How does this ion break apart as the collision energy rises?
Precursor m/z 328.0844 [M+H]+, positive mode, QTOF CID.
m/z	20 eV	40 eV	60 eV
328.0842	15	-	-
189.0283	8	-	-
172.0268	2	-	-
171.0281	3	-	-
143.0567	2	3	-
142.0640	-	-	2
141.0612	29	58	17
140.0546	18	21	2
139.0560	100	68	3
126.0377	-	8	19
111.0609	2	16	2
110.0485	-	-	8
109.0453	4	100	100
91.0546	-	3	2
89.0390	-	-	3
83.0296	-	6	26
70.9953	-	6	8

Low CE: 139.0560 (C8H8FO+) most intense. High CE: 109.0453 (C7H6F+) most intense.
Key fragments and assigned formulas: 141.0612 C7H11NS+; 139.0560 C8H8FO+; 126.0377 C6H8NS+; 111.0609 C7H8F+; 109.0453 C7H6F+; 83.0296 C5H4F+. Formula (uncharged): C15H18FNO2S2. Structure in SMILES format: c1cc(F)cc(CS(=O)Cc2csc(C(C)C)n2)c1OC.
